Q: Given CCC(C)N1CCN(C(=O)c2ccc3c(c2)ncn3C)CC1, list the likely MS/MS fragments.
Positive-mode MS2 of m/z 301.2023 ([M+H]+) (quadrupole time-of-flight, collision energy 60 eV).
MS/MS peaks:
{"data": [[77.0389, 3, "C6H5+"], [90.0342, 15], [104.0499, 17], [116.0373, 25, "C7H4N2+"], [131.0609, 100, "C8H7N2+"]]}
Ion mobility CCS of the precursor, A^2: 179.5
